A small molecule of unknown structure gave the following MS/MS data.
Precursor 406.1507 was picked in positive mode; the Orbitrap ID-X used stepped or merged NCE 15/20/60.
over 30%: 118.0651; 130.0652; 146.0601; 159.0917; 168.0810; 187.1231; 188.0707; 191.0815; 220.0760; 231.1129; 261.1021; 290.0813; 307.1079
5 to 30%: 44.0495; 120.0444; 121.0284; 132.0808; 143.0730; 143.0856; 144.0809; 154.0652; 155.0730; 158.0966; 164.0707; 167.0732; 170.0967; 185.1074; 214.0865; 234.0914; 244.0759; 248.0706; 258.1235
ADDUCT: [M+H]+
NEUTRAL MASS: 405.1437
PRECURSOR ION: C21H20N5O4+
FRAGMENTS: 188.0707 C11H10NO2+, 130.0652 C9H8N+, 118.0651 C8H8N+
DIAGNOSTIC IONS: 159.0917 = tryptophan immonium, 130.0652 = indolylmethyl (quinolinium)
FORMULA: C21H19N5O4
RDBE: 15
GROUPS: carboxylic acid; amide; benzene ring; indole
SMILES: CC(C(=O)NC(Cc1c[nH]c2ccccc12)C(=O)O)n1nnc2ccccc2c1=O
